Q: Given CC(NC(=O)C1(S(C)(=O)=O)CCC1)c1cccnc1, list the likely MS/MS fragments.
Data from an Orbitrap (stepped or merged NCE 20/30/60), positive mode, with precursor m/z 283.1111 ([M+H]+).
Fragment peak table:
strong (>30%): 106.0649 [C7H8N+] 283.1113 [C13H19N2O3S+] 121.0760 [C7H9N2+]
medium (5-30%): 132.0808 161.0833 [C10H11NO+] 96.0443 [C5H6NO+]
weak (<5%): 80.0493 [C5H6N+] 178.0533 [C6H12NO3S+]
